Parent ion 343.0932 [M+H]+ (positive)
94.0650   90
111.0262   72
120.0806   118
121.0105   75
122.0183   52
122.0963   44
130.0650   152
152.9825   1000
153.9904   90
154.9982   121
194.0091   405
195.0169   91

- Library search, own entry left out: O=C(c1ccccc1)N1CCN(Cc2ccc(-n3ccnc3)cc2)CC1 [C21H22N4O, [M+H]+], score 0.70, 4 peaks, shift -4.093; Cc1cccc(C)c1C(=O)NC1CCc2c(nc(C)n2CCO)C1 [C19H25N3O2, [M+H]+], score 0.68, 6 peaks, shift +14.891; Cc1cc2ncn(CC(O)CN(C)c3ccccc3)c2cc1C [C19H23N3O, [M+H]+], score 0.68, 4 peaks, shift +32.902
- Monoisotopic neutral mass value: 342.0861
- So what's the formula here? C18H18N2OS2
- Major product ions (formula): 195.0169 C9H9NS2+, 194.0091 C9H8NS2+, 130.0650 C9H8N+, 120.0806 C8H10N+, 94.0650 C6H8N+
- Does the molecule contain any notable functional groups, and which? amide, benzene ring, thiophene, thiazole
- Assigned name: N-(2-ethylphenyl)-2-[2-methyl-4-(2-thienyl)-1,3-thiazol-5-yl]acetamide
- Deduced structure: CCc1ccccc1NC(=O)Cc1sc(C)nc1-c1cccs1
- Instrument: Orbitrap ID-X
- CE: 60% (normalized)
